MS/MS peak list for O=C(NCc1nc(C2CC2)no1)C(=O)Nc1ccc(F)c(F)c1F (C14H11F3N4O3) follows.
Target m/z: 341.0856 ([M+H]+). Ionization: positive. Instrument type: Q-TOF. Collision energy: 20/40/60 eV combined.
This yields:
High (above 30% of base peak): m/z 83.060, 146.022, 231.038, 341.084
Mid (5-30%): m/z 109.040, 119.010, 123.055, 140.082, 148.037, 166.061, 174.016
Low (below 5%): m/z 111.056
